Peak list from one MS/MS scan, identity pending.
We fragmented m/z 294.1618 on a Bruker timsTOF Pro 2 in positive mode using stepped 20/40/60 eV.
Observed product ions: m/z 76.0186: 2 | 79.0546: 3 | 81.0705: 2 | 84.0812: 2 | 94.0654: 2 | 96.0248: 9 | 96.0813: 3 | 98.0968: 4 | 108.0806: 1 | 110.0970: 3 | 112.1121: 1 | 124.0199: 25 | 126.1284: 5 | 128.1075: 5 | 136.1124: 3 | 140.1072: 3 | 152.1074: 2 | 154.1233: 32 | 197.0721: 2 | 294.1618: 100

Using [M+H]+, the arithmetic 294.1618 - 1.0073 gives 293.1545 Da for M.
Formula: C15H20FN3O2, +1.9 ppm, RDBE 7 (one of 14 candidates at 10 ppm).
Product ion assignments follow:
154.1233 C9H16NO+, loss of C6H5FN2O
136.1124 C9H14N+, loss of C6H7FN2O2
128.1075 C7H14NO+, loss of C8H7FN2O
126.1284 C8H16N+, loss of C7H5FN2O2
124.0199 C6H3FNO+, loss of C9H18N2O
98.0968 C6H12N+, loss of C9H9FN2O2
96.0248 C5H3FN+, loss of C10H18N2O2
Assign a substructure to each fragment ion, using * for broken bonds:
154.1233 *CC1CN2CCCCC2CO1
128.1075 *CN1CCCCC1CO*
124.0199 *C(=O)c1ccncc1F
96.0248 *c1ccncc1F
Correct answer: O=C(NCC1CN2CCCCC2CO1)c1ccncc1F with formula C15H20FN3O2
FYI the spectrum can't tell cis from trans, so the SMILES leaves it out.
